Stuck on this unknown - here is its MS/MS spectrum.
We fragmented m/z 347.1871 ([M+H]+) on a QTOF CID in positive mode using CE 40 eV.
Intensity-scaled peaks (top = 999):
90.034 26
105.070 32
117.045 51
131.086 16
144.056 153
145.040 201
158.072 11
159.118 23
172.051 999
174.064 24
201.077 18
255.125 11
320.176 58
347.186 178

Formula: C21H22N4O
Smiles: c1ccc(-n2cncn2)cc1C(=O)N1CCC(c2ccccc2C)CC1
Name: 4-(2-methylphenyl)-1-[3-(1H-1,2,4-triazol-1-yl)benzoyl]piperidine
